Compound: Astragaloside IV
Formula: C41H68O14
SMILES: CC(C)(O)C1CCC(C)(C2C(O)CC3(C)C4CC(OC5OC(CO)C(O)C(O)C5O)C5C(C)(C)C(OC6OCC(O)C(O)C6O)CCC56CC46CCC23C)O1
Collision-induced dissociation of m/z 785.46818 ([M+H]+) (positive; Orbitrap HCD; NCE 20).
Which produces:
mz <- c(97.10096, 107.08536, 123.11653, 125.09589, 127.11159, 141.12720, 143.10649, 419.33221, 437.34280)
intensity <- c(3, 5, 2, 19, 3, 6, 100, 2, 4)
